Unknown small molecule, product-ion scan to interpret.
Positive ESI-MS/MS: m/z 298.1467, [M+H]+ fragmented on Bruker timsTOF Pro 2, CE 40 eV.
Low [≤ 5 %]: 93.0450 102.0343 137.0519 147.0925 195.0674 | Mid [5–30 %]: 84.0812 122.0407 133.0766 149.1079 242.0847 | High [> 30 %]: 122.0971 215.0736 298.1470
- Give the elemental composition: C16H16FN5
- What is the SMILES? CC1CCN(c2ccc3nnc(-c4ccccc4F)n3n2)C1
